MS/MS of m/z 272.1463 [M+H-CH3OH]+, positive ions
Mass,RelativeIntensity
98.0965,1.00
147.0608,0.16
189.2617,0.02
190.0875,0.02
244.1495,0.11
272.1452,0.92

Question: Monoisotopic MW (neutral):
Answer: 303.1646
Question: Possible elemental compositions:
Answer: C12H24F3NO4 (-1.7 ppm), C15H23F2NO3 (+2.1 ppm), C9H24F2N5O2P (+5.5 ppm), C18H22FNO2 (+5.9 ppm); 17 CHNOPSFCl formulas within 10 ppm
Question: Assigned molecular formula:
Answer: C15H23F2NO3
Question: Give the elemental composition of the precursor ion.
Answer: C14H20F2NO2+
Question: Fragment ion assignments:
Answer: 244.1495 C13H20F2NO+, 98.0965 C6H12N+
Question: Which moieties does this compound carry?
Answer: ester, amide, methoxy
Question: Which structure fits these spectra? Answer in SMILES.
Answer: COC(=O)C(C)N(C(=O)C1CCC(F)(F)CC1)C1CCC1
Question: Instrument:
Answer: Bruker timsTOF Pro 2
Question: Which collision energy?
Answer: 20 eV
Question: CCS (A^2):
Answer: 160.4
